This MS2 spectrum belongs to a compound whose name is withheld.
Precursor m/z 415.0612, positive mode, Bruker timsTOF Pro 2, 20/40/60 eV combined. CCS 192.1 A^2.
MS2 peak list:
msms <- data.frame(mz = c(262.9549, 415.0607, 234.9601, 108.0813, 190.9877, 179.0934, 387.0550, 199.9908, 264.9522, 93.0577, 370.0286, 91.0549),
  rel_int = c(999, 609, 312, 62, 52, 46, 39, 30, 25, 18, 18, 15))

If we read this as [M+H]+, the neutral should be 415.0612 - 1.0073 = 414.0539 Da.
Mass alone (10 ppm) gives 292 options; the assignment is C17H14ClF3N4OS, error +2.5 ppm, RDBE 11.
Candidate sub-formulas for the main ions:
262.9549 C10H3ClF3OS+, loss of C7H12N4
234.9601 C9H3ClF3S+, loss of C8H12N4O
179.0934 C8H11N4O+, loss of C9H4ClF3S
Formula C17H14ClF3N4OS - structure C1CCC(c2c[nH]nn2)CN1C(=O)c1sc2cc(C(F)(F)F)ccc2c1Cl.
